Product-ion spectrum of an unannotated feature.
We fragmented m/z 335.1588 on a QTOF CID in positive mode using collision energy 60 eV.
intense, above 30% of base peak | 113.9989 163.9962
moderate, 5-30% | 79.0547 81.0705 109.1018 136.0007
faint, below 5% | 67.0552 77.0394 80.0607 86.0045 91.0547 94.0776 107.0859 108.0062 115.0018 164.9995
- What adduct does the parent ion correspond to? [M+H]+
- Anyone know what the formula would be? C15H21F3N2O3
- Annotated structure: CCOC1CC(NC(=O)c2ncoc2C(F)(F)F)C1(CC)CC
